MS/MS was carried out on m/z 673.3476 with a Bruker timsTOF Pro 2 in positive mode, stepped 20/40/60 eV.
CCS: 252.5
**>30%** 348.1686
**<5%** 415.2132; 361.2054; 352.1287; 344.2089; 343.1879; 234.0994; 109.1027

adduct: [2M+Na]+
formula: C19H23N3O2
fragments: 348.1686 C19H23N3NaO2+
rdbe: 10
smiles: Cc1ccccc1C1CC1c1nc(CC(=O)NC2CCCC2)no1
